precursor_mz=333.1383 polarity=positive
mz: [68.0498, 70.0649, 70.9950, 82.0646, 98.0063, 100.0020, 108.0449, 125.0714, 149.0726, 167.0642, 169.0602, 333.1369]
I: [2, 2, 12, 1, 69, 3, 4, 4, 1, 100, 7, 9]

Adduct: [M+H]+
Formula: C16H20N4O2S
Smiles: CC(=O)NCc1cc(OC2CCN(Cc3cscn3)C2)ccn1
Instrument: Bruker timsTOF Pro 2
Collision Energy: 20/40/60 eV combined
Ccs: 175.4
